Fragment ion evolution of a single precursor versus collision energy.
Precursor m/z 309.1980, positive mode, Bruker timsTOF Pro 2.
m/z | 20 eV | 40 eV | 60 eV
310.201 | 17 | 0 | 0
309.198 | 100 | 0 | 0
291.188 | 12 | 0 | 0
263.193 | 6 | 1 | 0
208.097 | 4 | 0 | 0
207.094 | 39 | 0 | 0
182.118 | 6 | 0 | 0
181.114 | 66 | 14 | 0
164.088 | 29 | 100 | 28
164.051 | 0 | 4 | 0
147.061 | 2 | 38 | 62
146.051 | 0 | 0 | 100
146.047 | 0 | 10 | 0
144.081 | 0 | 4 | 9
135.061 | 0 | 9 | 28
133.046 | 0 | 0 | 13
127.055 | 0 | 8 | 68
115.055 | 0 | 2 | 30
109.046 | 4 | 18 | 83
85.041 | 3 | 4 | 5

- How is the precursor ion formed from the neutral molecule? [M+H]+
- Fragment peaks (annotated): 291.188 C17H24FN2O+, 207.094 C11H12FN2O+, 181.114 C10H14FN2+, 164.088 C10H11FN+, 147.061 C10H8F+, 135.061 C9H8F+, 133.046 C9H6F+, 109.046 C7H6F+
- Formula: C17H25FN2O2
- 2D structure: CCC(C)(C)C(O)C(=O)N1CC(N)C(c2ccccc2F)C1
